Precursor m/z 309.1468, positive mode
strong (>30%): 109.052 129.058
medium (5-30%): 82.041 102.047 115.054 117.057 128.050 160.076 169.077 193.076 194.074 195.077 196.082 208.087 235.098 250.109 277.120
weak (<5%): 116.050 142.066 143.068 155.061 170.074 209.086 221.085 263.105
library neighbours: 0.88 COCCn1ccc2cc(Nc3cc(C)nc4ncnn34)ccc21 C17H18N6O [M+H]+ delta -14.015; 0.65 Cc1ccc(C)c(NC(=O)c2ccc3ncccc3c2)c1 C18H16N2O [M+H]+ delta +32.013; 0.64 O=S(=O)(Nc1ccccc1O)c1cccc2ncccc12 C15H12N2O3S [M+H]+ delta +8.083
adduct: [M+H]+
neutral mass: 308.1386
candidate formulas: C16H16N6O (+3.1 ppm), C12H24N2O5S (-3.5 ppm), C14H26Cl2N2O (-8.7 ppm); 36 CHNOPSFCl formulas within 10 ppm
formula: C16H16N6O
fragments: 277.120 C15H13N6+, 160.076 C10H10NO+, 129.058 C9H7N+, 128.050 C9H6N+, 117.057 C8H7N+
groups: alcohol; aniline nitrogen; benzene ring; indole; pyrimidine
smiles: Cc1cc(Nc2ccc3c(ccn3CCO)c2)n2ncnc2n1
instrument: Bruker timsTOF Pro 2
collision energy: 60 eV
ccs: 177.7
